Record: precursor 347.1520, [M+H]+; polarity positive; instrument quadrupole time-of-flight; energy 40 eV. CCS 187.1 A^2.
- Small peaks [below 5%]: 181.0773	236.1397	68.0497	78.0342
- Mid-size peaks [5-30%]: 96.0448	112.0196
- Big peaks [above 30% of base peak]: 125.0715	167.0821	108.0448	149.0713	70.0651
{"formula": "C17H19FN4O3", "groups": "amide; pyridine; pyrrolidine; aryl fluoride", "smiles": "CC(=O)NCc1cc(OC2CCN(C(=O)c3cc(F)c[nH]3)C2)ccn1"}
